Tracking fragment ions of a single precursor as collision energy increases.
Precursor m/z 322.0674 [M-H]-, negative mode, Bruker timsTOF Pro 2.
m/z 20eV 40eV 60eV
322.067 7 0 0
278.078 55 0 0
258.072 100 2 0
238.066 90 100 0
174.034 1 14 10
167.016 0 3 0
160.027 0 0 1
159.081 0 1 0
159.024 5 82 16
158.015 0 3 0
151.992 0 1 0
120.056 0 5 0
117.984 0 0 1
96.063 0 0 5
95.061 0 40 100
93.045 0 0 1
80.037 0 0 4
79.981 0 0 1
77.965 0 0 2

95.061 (C5H7N2-) becomes the base peak at high energy, while 258.072 (C10H13FN3O2S-) holds that role at low energy.
Which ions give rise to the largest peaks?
278.078 C10H14F2N3O2S-; 258.072 C10H13FN3O2S-; 238.066 C10H12N3O2S-; 174.034 C5H8N3O2S-; 159.024 C5H7N2O2S-; 95.061 C5H7N2-
Which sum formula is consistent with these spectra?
C11H15F2N3O4S
Connectivity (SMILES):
Cc1nn(C)cc1S(=O)(=O)N1CCC(F)(F)C(C(=O)O)C1
